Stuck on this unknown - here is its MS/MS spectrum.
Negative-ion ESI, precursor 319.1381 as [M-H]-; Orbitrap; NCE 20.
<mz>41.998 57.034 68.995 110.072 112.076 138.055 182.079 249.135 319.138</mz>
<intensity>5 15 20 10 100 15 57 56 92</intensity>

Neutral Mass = 320.1460
Precursor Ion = C13H18F3N4O2-
Fragments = 249.135 C12H17N4O2-; 138.055 C7H8NO2-; 112.076 C6H10NO-; 110.072 C5H8N3-; 68.995 CF3-; 57.034 C3H5O-; 41.998 CNO-
Diagnostic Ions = 41.998 = cyanate
Formula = C13H19F3N4O2
Rdbe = 5
Groups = alcohol, urea, pyrazole, trifluoromethyl
Smiles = Cc1cc(NC(=O)N2CCCC(O)(C(F)(F)F)CC2)n(C)n1
